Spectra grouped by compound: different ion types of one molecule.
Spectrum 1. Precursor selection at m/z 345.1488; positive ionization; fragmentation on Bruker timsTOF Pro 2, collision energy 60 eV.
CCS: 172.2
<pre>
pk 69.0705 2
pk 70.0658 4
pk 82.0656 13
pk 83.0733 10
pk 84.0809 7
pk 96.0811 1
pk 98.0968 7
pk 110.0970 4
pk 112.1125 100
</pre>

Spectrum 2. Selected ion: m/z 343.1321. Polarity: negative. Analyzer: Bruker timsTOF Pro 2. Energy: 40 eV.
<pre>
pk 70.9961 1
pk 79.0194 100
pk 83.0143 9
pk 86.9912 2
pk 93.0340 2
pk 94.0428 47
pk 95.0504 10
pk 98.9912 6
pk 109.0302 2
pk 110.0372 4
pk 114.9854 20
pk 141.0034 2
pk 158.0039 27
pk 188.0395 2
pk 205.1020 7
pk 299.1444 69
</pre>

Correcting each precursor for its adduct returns 344.1415 from 345.1488 as [M+H]+, 344.1394 from 343.1321 as [M-H]-.
- what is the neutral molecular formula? C15H24N2O5S
- Peak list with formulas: from the [M+H]+ precursor, 112.1125 C7H14N+; 98.0968 C6H12N+; 84.0809 C5H10N+; 83.0733 C5H9N+; 82.0656 C5H8N+
- Compound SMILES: S(=O)(=O)(c1c(C)oc(C)c1C(=O)O)N(C)CC1CCN(C)CC1
